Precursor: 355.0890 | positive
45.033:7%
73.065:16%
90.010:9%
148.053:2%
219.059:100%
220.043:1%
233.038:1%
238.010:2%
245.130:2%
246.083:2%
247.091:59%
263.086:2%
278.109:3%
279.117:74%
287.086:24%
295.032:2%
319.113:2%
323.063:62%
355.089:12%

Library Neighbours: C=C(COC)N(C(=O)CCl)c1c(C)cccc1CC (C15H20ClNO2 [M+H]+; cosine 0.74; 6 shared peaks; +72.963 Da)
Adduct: [M+H]+
Formula: C16H19ClN2O3S
Class: Phenol ethers / Anisoles
Smiles: COCCCN(C(=O)CCl)c1nc(-c2ccc(OC)cc2)cs1
Instrument: Orbitrap ID-X
Collision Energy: 30% (normalized)
